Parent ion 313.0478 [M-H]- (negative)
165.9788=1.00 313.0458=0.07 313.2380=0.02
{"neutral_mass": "314.0548", "candidate_formulas": "C16H14N2OS2 (+1.0 ppm), C12H14ClF3O4 (+5.7 ppm), C18H15ClOS (+5.9 ppm), C10H19ClN2O3S2 (+8.0 ppm), C11H12FN4O4P (-9.4 ppm); 84 CHNOPSFCl formulas within 10 ppm", "formula": "C16H14N2OS2", "precursor_ion": "C16H13N2OS2-", "fragments": "165.9788 C7H4NS2-", "smiles": "Cc1ccc(C)c(NC(=O)c2cnc(-c3ccsc3)s2)c1", "name": "N-(2,5-dimethylphenyl)-2-(thiophen-3-yl)-1,3-thiazole-5-carboxamide", "instrument": "Bruker timsTOF Pro 2", "collision_energy": "20 eV", "ccs": "177.7"}
